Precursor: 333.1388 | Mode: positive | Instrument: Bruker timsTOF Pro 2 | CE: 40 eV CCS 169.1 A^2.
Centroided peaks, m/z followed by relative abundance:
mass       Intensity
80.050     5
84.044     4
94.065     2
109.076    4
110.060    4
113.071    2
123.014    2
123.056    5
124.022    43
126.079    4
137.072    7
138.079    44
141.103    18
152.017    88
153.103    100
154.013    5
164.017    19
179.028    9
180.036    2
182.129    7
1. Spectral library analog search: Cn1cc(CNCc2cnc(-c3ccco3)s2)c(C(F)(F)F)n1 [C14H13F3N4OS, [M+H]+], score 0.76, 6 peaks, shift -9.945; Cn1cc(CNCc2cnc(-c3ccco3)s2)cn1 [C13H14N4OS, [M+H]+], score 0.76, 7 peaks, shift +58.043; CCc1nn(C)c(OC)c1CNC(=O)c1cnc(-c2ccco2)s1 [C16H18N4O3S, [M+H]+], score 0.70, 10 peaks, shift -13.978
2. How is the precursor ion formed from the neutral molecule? [M+H]+
3. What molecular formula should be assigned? C16H20N4O2S
4. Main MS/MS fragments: 164.017 C8H6NOS+; 153.103 C8H13N2O+; 152.017 C7H6NOS+; 138.079 C7H10N2O+; 124.022 C6H6NS+
5. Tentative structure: CCc1nn(C)c(OC)c1CNCc1cnc(-c2ccco2)s1
